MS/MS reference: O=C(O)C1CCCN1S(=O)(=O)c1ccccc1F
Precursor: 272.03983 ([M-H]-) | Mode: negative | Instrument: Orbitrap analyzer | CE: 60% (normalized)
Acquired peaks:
<pre>
75.02350; I=32 <C6H3->
93.03407; I=22
95.02973; I=100 <C6H4F->
139.01960; I=4
</pre>
